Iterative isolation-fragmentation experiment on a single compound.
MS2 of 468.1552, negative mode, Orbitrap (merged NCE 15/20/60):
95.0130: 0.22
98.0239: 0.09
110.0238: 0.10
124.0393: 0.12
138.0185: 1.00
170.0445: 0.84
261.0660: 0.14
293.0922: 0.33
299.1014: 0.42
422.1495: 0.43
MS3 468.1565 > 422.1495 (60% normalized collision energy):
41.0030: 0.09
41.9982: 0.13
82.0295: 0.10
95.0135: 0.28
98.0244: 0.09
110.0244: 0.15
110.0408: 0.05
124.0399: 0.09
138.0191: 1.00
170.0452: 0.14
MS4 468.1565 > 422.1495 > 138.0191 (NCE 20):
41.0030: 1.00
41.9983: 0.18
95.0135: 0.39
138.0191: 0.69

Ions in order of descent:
C24H23FN3O6- -(CH2O2)-> C23H21FN3O4-
ADDUCT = [M+HCOO]-
FORMULA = C23H22FN3O4
SMILES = c1[nH]c2ccccc2c1CC(NC(=O)C1CC(=O)N(c2ccccc2F)C1)C(=O)OC
NAME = EiM08-09419
